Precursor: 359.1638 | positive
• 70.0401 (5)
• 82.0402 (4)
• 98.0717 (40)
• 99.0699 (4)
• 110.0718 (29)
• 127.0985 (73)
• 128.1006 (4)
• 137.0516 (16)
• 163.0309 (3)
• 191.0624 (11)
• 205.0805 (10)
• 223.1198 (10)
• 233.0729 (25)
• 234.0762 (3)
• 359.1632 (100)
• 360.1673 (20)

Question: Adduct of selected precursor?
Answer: [M+H]+
Question: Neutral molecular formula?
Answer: C17H19FN6O2
Question: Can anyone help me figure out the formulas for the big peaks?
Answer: 233.0729 C12H10FN2O2+, 137.0516 C7H6FN2+, 127.0985 C5H11N4+, 110.0718 C5H8N3+, 98.0717 C4H8N3+
Question: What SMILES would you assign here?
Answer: N(Cc1nncn1CC)C(=O)CCCc1nc(-c2ccc(F)cc2)no1
Question: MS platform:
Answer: Bruker timsTOF Pro 2
Question: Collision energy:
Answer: stepped 20/40/60 eV
Question: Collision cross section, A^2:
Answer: 180.2
